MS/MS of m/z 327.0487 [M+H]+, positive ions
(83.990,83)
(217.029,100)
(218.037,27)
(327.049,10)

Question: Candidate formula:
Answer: C14H10N6S2
Question: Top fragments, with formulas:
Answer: 218.037 C8H6N6S+; 217.029 C8H5N6S+
Question: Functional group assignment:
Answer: thioether; benzene ring
Question: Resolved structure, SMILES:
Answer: S(Cc1nnc2sc(-c3cnccn3)nn12)c1ccccc1
Question: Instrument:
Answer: Orbitrap ID-X
Question: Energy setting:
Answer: 30% (normalized)
